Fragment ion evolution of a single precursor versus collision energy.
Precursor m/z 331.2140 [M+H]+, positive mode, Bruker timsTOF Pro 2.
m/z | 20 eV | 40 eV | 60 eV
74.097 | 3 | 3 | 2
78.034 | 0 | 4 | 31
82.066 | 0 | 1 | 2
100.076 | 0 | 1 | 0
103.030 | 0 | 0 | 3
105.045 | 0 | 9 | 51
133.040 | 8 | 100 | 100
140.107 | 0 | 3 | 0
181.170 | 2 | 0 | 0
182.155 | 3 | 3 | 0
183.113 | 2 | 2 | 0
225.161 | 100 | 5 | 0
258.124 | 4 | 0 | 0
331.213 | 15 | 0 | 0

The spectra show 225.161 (C12H21N2O2+) as the strongest signal at low energy, with 133.040 (C7H5N2O+) taking its place at high energy.
Note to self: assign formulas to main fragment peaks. 225.161 C12H21N2O2+, 133.040 C7H5N2O+, 105.045 C6H5N2+, 78.034 C5H4N+. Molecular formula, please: C18H26N4O2. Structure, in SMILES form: C1CN(C(=O)c2cc(C#N)cn2C)CCC1CC(=O)N(C)C(C)C.
